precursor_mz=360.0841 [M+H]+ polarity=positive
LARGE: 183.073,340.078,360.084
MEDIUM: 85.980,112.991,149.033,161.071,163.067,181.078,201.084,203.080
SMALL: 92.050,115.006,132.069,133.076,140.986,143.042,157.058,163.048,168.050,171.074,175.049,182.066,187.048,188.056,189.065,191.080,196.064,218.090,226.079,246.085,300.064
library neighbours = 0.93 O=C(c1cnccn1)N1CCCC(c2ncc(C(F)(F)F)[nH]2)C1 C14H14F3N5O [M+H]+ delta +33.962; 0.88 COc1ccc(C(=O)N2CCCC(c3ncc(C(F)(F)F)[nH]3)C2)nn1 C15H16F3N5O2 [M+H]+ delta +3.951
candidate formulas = C9H19ClN5O6P (+1.9 ppm), C14H13ClF3N5O (+2.1 ppm), C10H18ClF4NO6 (+2.6 ppm), C13H18Cl2F3N3O (-3.0 ppm), C25H10FNO (+6.1 ppm); 118 CHNOPSFCl formulas within 10 ppm
formula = C14H13ClF3N5O
fragments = 340.078 C14H13ClF2N5O+; 203.080 C9H10F3N2+; 112.991 C4H2ClN2+
neutral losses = FH (hydrogen fluoride) to 340.078
smiles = O=C(c1ncncc1Cl)N1CCCC(c2ncc(C(F)(F)F)[nH]2)C1
instrument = Bruker timsTOF Pro 2
collision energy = 20/40/60 eV combined
ccs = 173.0
